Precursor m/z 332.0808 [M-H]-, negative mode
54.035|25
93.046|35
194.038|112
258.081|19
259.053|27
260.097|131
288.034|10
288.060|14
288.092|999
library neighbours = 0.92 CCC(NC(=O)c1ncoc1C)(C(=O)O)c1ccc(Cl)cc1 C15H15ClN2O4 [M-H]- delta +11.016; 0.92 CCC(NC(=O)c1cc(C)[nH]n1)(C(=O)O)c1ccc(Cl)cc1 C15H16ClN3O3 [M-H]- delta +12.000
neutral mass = 333.0880
formula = C16H16ClN3O3
groups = carboxylic acid; amide; benzene ring; pyrimidine; aryl chloride
smiles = c1cc(C(=O)NC(CC)(C(=O)O)c2ccc(Cl)cc2)nc(C)n1
instrument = Orbitrap ID-X
collision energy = NCE 20
